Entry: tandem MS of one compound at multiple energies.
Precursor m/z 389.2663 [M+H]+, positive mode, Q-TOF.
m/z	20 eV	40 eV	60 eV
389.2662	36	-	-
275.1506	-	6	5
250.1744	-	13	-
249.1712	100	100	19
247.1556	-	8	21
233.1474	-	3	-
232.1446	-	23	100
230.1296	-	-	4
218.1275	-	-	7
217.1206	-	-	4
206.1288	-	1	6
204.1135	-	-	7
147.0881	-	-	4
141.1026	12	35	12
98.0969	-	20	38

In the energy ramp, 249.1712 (C13H21N4O+) starts as the base peak and 232.1446 (C13H18N3O+) ends as it.
1. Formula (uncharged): C20H32N6O2
2. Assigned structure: O=C(NC1CCCCNC1)N1CCC(c2nccc(N3CCOCC3)n2)CC1
